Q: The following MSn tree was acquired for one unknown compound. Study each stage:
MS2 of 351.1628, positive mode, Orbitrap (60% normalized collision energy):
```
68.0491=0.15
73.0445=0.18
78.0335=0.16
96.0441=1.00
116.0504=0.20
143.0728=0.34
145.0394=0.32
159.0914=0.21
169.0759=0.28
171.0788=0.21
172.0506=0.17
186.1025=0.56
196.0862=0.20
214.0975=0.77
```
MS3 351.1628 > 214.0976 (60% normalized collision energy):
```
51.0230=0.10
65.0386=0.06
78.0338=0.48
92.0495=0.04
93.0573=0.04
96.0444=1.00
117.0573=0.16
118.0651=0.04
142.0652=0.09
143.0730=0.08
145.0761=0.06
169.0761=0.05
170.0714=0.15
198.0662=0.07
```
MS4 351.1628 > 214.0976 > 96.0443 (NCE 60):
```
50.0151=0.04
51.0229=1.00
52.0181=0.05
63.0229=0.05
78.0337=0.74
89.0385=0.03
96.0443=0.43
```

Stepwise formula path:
C17H21F2N4O2+ -(C5H9F2NO)-> C12H12N3O+ -(C7H6N2)-> C5H6NO+
1. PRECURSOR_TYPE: [M+H]+
2. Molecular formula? C17H20F2N4O2
3. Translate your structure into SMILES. CC(C)c1c(C(=O)N2CCC(OC(F)F)C2)cnn1-c1ccccn1
